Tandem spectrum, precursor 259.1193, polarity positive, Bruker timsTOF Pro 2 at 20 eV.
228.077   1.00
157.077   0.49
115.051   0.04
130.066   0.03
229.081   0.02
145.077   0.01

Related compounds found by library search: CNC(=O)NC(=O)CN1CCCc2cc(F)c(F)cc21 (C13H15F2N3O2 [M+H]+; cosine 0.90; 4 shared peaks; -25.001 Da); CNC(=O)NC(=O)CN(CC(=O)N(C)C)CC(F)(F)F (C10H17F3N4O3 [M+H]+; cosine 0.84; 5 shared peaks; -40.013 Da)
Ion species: [M+H]+
Neutral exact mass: 258.1117
Possible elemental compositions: C13H14N4O2 (+1.3 ppm), C10H15FN4O3 (-3.1 ppm), C13H22OS2 (+3.2 ppm), C11H19N2O3P (-5.1 ppm), C8H14F4N4O (+6.4 ppm); 17 CHNOPSFCl formulas within 10 ppm
Molecular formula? C13H14N4O2
Neutral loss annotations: CH5N (methylamine) to 228.077
Groups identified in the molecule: amide, imide, urea, benzene ring, pyrazole
Elucidated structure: C(=O)(Cn1cc(-c2ccccc2)cn1)NC(=O)NC
